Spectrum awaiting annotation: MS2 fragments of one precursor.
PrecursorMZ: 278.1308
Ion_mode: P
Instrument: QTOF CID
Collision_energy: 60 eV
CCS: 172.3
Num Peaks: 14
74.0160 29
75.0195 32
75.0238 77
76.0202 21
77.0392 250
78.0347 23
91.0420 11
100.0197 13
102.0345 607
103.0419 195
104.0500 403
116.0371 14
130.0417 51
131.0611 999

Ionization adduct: [M+H]+. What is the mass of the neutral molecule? 277.1227. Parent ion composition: C14H17FN3O2+. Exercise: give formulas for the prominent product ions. 131.0611 C5H8FN2O+; 104.0500 C7H6N+; 102.0345 C4H5FNO+. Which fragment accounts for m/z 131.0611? C5H8FN2O+. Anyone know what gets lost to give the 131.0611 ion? C9H9NO. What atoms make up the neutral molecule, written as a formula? C14H16FN3O2. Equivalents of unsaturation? 8. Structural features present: amide; aniline nitrogen; nitrile; benzene ring. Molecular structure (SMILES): C1C(OCCF)CN1C(=O)CNc1ccc(C#N)cc1. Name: 4-({2-[3-(2-fluoroethoxy)azetidin-1-yl]-2-oxoethyl}amino)benzonitrile.
